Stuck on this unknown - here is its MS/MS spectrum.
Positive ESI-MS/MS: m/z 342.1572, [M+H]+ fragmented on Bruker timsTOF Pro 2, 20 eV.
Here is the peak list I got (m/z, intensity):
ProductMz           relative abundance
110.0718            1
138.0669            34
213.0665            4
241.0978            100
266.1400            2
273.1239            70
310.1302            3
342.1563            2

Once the [M+H]+ adduct is accounted for, M = 342.1572 - 1.0073 = 341.1499 Da.
Candidates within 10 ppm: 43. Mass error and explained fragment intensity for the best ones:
C14H20FN5O4 0.0 ppm, 100%
C17H19N5O3 +3.3 ppm, 100%
C17H27NO2S2 +4.7 ppm, 100%
C11H20N9O2P +6.3 ppm, 100%
C12H17F2N9O -7.3 ppm, 100%
Rather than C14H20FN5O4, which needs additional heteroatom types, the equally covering C17H19N5O3 is selected (+3.3 ppm, RDBE 11).
Proposed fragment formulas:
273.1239 C15H17N2O3+, loss of C2H3N3
241.0978 C14H13N2O2+, loss of C3H7N3O
213.0665 C12H9N2O2+, loss of C5H11N3O
138.0669 C6H8N3O+, loss of C11H12N2O2
Substructure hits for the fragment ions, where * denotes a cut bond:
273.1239 *CCCC(=O)Nc1c(C(=O)OC)n(C)c2ccccc12
241.0978 *CCCC(=O)Nc1c(C(*)=O)n(C)c2ccccc12
213.0665 *CC(=O)Nc1c(C(*)=O)n(C)c2ccccc12
138.0669 *C(=O)CCCn1cncn1
Everything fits COC(=O)c1c(NC(=O)CCCn2cncn2)c2ccccc2n1C, a C17H19N5O3 molecule.
